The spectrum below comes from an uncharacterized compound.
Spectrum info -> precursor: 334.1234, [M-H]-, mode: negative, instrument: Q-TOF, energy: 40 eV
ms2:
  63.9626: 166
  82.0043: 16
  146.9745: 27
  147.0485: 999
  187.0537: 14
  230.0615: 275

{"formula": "C16H21N3O3S", "smiles": "c1ccccc1CCn1c(O)nnc1S(=O)(=O)CC1CCCC1"}
